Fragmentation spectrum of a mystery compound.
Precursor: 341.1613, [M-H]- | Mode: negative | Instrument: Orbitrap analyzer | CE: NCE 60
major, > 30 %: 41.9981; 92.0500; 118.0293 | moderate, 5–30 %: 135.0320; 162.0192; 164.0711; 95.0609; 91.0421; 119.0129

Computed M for [M-H]-: 341.1613 + 1.0073 = 342.1686
Candidates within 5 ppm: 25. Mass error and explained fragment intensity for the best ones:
C13H23ClN8O +0.7 ppm, 100%
C12H23N8O2P +1.2 ppm, 100%
C18H22N4O3 -1.8 ppm, 100%
C11H19FN10O2 +2.7 ppm, 96%
C11H22N10OS -3.8 ppm, 89%
Rather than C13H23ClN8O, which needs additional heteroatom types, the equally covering C18H22N4O3 is selected (-1.8 ppm, RDBE 10).
Breaking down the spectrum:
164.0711 C9H10NO2-, loss of C9H11N3O
162.0192 C8H4NO3-, loss of C10H17N3
118.0293 C7H4NO-, loss of C11H17N3O2
95.0609 C5H7N2-, loss of C13H14N2O3
92.0500 C6H6N-, loss of C12H15N3O3
91.0421 C6H5N-, loss of C12H16N3O3
41.9981 CNO-, loss of C17H21N3O2; cyanate
In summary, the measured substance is CCOC(=O)c1ccc(NC(=O)N2CCC(c3cnn(C)c3)C2)cc1, of composition C18H22N4O3.
